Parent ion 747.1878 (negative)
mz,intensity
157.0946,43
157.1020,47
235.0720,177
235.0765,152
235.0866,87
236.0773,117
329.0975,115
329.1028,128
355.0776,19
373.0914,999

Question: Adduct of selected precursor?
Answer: [2M-H]-
Question: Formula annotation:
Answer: C15H22N2O5S2
Question: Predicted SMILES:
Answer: CC(C(=O)N(CC(=O)O)C1CCN(S(C)(=O)=O)CC1)c1cccs1
Question: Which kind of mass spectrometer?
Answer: Bruker timsTOF Pro 2
Question: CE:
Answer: stepped 20/40/60 eV
Question: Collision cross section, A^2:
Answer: 263.3
